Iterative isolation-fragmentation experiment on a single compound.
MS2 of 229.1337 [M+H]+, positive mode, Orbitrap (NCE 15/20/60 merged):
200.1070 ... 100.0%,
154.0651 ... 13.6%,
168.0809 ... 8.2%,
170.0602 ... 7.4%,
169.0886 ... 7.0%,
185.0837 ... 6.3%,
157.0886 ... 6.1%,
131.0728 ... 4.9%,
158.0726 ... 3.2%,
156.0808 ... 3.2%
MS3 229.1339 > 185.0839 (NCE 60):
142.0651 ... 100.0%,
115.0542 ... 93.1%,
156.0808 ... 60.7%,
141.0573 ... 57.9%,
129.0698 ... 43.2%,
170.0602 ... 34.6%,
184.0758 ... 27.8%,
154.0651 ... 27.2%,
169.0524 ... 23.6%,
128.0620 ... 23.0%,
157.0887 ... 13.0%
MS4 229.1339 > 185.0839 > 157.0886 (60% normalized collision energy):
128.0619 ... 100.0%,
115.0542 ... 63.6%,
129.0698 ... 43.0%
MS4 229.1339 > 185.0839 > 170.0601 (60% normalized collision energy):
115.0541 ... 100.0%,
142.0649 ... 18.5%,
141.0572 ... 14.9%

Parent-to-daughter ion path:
C14H17N2O+ -(C2H6N)-> C12H11NO+ -(CO)-> C11H11N+
C14H17N2O+ -(C2H6N)-> C12H11NO+ -(CH3)-> C11H8NO+
Formula:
C14H16N2O
Molecular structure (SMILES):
COc1ccc2[nH]cc(C3=CCNCC3)c2c1
